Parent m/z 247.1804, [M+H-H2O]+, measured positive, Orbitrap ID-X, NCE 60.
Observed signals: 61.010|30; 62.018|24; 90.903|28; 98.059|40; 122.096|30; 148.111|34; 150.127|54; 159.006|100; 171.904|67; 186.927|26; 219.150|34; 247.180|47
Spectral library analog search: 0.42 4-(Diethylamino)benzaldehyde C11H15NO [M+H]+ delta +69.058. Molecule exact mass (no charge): 264.1838. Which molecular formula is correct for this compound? C15H24N2O2. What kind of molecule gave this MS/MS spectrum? Lupin alkaloids / Matrine alkaloids. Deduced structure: O=C1CCCC2C3CCC[N+]4([O-])CCCC(CN12)C34. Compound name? Oxysophoridine. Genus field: Sophora.
